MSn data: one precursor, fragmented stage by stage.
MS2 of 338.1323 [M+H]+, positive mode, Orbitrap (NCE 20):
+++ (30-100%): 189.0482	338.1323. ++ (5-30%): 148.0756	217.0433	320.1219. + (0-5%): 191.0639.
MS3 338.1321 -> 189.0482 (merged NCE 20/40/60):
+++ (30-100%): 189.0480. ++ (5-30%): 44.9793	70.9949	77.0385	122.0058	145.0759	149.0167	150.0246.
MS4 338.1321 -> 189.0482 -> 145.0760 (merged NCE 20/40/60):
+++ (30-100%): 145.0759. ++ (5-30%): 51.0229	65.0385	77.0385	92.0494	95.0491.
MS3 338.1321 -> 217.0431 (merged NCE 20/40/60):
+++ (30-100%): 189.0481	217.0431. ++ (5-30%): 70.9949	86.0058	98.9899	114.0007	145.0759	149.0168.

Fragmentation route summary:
C19H20N3OS+ -(C9H11NO)-> C10H9N2S+ -(CS)-> C9H9N2+
C19H20N3OS+ -(C8H11N)-> C11H9N2OS+
FORMULA	C19H19N3OS
SMILES	Cc1cccc(NC(=O)Cc2csc(Nc3ccccc3)n2)c1C
